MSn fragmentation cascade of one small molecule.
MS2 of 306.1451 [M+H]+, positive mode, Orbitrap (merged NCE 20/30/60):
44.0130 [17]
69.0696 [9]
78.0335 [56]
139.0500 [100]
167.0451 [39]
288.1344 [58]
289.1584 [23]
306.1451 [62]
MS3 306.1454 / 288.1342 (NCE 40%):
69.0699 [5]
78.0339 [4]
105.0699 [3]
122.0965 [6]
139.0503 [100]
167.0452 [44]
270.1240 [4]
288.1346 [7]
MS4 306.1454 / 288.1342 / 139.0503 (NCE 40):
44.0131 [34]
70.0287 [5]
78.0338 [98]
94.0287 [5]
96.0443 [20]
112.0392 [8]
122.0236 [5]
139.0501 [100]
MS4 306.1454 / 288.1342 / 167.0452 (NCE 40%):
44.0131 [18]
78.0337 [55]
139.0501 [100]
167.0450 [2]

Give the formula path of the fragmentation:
C15H20N3O4+, minus H2O gives C15H18N3O3+
1. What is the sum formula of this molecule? C15H19N3O4
2. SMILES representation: C1CC(CCC(=O)O)CCN1C(=O)c1ccc(C(N)=O)cn1
